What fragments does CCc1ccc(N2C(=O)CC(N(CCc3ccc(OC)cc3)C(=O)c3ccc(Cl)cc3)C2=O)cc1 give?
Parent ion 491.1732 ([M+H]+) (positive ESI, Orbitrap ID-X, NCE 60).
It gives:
strong (>30%): 138.9942
medium (5-30%): 135.0802 139.0055 129.0099 105.0696
weak (<5%): 146.0961
